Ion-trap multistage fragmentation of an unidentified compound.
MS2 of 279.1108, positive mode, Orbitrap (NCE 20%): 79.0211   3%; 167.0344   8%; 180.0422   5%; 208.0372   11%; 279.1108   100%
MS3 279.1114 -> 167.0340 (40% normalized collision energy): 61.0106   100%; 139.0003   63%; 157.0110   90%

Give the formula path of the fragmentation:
C15H16N2NaO2+ -(C6H10NO)-> C9H6NNaO+
Adduct	[M+Na]+
Formula	C15H16N2O2
Smiles	N1(C(=O)COc2cccc3cccnc23)CC(C)C1
